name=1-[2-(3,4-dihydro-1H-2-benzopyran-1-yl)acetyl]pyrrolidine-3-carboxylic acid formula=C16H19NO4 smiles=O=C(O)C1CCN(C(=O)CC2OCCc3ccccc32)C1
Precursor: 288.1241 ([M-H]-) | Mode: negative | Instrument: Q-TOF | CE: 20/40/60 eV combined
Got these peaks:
114.056 78 (C5H8NO2-), 119.049 3 (C8H7O-), 214.123 18 (C14H16NO-), 258.113 5 (C15H16NO3-), 270.111 3 (C16H16NO3-), 288.125 100 (C16H18NO4-)
CCS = 181.2
